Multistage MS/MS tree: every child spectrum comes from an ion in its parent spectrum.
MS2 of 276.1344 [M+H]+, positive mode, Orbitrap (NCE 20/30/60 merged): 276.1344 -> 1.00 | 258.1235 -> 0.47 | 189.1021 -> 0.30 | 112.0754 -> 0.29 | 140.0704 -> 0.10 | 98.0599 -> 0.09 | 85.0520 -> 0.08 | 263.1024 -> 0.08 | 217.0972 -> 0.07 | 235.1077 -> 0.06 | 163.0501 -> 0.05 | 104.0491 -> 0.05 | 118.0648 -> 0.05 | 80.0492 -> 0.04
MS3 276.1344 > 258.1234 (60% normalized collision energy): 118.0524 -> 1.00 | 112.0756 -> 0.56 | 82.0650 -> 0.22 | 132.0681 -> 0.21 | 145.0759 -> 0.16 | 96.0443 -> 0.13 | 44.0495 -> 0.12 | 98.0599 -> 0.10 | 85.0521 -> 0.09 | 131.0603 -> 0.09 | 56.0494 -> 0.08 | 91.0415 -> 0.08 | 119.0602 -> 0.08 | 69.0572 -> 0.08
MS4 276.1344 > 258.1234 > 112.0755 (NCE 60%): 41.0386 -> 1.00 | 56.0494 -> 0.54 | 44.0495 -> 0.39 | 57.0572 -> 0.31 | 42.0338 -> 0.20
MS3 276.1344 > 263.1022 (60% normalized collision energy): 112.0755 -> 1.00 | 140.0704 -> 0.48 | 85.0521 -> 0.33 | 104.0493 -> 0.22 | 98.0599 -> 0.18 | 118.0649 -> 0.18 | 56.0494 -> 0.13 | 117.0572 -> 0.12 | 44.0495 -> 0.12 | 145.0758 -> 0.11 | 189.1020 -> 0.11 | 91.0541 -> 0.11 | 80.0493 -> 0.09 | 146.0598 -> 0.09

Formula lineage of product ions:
C14H18N3O3+ -(H2O)-> C14H16N3O2+ -(C8H6N2O)-> C6H10NO+
formula: C14H17N3O3
name: N-methyl-5-{7-oxa-4-azaspiro[2.5]octane-4-carbonyl}pyridine-2-carboxamide
smiles: C1COCC2(CC2)N1C(=O)c1ccc(C(=O)NC)nc1
